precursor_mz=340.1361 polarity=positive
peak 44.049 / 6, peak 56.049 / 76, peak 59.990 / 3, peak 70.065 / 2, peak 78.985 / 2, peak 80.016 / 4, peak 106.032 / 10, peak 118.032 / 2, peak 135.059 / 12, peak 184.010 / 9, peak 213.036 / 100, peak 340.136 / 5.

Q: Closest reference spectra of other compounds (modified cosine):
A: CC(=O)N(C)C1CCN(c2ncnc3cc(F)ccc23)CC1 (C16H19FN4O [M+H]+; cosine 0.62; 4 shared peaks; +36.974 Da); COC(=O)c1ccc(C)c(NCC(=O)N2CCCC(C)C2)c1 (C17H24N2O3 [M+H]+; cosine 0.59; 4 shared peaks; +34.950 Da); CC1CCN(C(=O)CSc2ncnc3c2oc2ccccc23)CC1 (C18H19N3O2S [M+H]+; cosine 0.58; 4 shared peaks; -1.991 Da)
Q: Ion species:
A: [M+H]+
Q: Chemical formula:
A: C12H25N3O4S2
Q: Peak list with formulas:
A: 213.036 C5H13N2O3S2+; 135.059 C4H11N2OS+; 56.049 C3H6N+
Q: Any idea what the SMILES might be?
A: CCC(C)(C)CNC(=O)N1CCS(=O)(=NS(C)(=O)=O)CC1
Q: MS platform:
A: Orbitrap ID-X, MSn scans merged into one pseudo-MS2
Q: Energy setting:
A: stepped or merged NCE 15/20/40/60
